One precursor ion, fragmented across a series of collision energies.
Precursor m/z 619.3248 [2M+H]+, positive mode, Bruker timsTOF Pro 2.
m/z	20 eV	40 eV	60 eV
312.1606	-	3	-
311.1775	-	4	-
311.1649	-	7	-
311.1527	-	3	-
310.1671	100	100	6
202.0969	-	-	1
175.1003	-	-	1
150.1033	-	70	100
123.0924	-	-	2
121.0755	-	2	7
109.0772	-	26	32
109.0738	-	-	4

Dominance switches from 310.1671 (C17H20N5O+) to 150.1033 (C8H12N3+) across the collision energy range.
{"fragments": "310.1671 C17H20N5O+, 150.1033 C8H12N3+, 109.0772 C6H9N2+", "formula": "C17H19N5O", "smiles": "Cc1ccc(-c2nnc(CN3CCc4c(ncn4C)C3)o2)cc1"}
